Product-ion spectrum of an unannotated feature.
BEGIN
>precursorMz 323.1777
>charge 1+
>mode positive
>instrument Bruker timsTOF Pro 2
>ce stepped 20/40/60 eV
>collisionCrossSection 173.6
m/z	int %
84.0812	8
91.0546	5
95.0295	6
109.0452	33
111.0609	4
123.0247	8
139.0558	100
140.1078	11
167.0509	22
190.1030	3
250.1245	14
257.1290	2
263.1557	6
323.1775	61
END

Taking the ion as [M+H]+, the neutral mass is 323.1777 - 1.0073 = 322.1704 Da.
31 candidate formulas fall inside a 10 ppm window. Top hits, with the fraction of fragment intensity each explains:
C10H23FN8OS +1.4 ppm, 91%
C17H23FN2O3 +3.6 ppm, 99%
C11H24FN6O2P +6.8 ppm, 87%
C10H20F2N8O2 +8.4 ppm, 87%
Formula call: C17H23FN2O3 | +3.6 ppm | RDBE 7
Consistent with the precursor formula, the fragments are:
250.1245 C14H17FNO2+, loss of C3H7NO
167.0509 C9H8FO2+, loss of C8H16N2O
140.1078 C8H14NO+, loss of C9H10FNO2
139.0558 C8H8FO+, loss of C9H16N2O2
123.0247 C7H4FO+, loss of C10H20N2O2
109.0452 C7H6F+, loss of C10H18N2O3; fluorobenzyl
84.0812 C5H10N+, loss of C12H14FNO3; tetrahydropyridinium (piperidine type)
For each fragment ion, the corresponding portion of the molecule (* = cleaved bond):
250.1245 *C1CCCN(C(C(=O)OC)c2ccc(F)cc2)C1
167.0509 *C(C(=O)OC)c1ccc(F)cc1
140.1078 *CCCC(C*)NC(=O)CC
139.0558 *C(=O)C(*)c1ccc(F)cc1
Final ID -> C(=O)(CC)NC1CCCN(C(C(=O)OC)c2ccc(F)cc2)C1 | C17H23FN2O3
